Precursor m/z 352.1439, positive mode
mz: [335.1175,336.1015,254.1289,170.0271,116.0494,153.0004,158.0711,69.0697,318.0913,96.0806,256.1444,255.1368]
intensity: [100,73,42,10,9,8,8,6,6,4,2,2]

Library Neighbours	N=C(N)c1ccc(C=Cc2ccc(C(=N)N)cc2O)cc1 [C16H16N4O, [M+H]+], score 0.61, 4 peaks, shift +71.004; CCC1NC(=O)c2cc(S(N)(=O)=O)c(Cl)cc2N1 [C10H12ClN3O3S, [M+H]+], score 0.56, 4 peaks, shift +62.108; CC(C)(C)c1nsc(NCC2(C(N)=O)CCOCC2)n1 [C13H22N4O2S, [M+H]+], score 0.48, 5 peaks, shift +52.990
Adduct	[M+NH4]+
Neutral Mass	334.1100
Formula	C15H18N4O3S
Fragments	335.1175 C15H19N4O3S+, 318.0913 C15H16N3O3S+, 254.1289 C15H16N3O+, 170.0271 C7H8NO2S+, 158.0711 C9H8N3+, 153.0004 C7H5O2S+, 96.0806 C6H10N+, 69.0697 C5H9+
Neutral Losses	H3N (ammonia from the adduct) to 335.1175
Smiles	CCC(C#N)(CC)c1nc(Cc2cccc(S(N)(=O)=O)c2)no1
Instrument	Orbitrap ID-X
Collision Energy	NCE 20
